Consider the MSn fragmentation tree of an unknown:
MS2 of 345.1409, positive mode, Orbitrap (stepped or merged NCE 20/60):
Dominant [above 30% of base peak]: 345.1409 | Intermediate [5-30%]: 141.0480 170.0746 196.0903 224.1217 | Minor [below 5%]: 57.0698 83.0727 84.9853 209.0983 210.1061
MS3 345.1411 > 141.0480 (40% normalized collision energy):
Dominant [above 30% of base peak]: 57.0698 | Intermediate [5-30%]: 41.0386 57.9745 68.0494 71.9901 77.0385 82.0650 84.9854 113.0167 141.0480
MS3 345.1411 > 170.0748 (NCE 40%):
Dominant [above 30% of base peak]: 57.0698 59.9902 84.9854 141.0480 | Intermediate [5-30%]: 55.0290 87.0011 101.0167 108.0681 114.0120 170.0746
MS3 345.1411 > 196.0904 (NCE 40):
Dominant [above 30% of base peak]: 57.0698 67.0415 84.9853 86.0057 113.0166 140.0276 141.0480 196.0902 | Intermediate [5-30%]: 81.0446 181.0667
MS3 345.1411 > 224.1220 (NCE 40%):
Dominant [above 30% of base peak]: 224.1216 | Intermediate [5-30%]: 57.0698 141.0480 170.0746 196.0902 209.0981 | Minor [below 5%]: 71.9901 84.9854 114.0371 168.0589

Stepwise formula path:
C14H25N4O2S2+ -(C8H16N2O2S)-> C6H9N2S+
C14H25N4O2S2+ -(C7H13NO2S)-> C7H12N3S+
C14H25N4O2S2+ -(C5H11NO2S)-> C9H14N3S+
C14H25N4O2S2+ -(C3H7NO2S)-> C11H18N3S+
Adduct: [M+H]+
Formula: C14H24N4O2S2
Smiles: CC(C)(C)c1nnc(N2CCCC(NS(=O)(=O)C3CC3)C2)s1
